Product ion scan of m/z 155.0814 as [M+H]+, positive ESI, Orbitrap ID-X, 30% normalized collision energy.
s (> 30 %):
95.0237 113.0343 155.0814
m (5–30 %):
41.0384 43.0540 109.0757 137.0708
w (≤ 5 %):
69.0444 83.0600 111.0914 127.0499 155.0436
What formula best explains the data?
C7H10N2O2
Assigned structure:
CC(C)n1ccc(C(=O)O)n1
